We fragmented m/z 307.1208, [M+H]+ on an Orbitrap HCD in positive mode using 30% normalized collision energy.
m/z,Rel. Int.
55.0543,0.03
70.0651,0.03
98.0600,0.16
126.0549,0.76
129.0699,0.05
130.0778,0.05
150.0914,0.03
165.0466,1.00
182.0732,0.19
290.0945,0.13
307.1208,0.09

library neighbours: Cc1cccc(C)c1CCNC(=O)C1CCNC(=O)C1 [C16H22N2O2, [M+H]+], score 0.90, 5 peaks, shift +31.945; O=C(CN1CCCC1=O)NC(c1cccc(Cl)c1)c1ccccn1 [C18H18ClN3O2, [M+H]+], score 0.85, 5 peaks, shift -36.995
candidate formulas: C16H19ClN2O2 (+0.1 ppm), C8H21Cl2FN6O (-0.9 ppm), C10H14N10S (+3.8 ppm), C14H18N4O2S (-5.0 ppm); 21 CHNOPSFCl formulas within 5 ppm
formula: C16H19ClN2O2
precursor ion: C16H20ClN2O2+
groups: amide, lactam, benzene ring, pyrrolidine, aryl chloride
smiles: O=C1CC(C(=O)N2CCCC2c2ccc(Cl)cc2)CCN1
